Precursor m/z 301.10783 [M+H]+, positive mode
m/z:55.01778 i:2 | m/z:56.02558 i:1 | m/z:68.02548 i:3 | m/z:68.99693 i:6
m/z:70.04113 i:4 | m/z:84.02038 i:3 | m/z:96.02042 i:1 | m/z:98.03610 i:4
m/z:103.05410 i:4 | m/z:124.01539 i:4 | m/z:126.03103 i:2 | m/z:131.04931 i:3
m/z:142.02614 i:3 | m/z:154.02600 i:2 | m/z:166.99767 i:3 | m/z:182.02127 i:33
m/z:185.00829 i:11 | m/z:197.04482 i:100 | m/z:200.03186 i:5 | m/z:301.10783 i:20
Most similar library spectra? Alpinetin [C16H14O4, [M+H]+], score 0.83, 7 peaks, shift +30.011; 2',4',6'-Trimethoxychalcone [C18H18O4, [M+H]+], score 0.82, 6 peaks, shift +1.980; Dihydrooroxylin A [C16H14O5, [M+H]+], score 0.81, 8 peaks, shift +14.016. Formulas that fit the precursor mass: C18H20S2 (-0.3 ppm), C14H17FO6 (-1.2 ppm), C9H18ClFN4O4 (+1.6 ppm), C17H16O5 (+2.6 ppm), C10H14ClFN8 (-2.8 ppm); 20 CHNOPSFCl formulas within 5 ppm. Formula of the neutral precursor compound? C17H16O5. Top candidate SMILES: COc1cc(O)c(O)c(OC)c1C(=O)C=Cc1ccccc1. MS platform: Orbitrap ID-X. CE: NCE 20/30/60 merged.
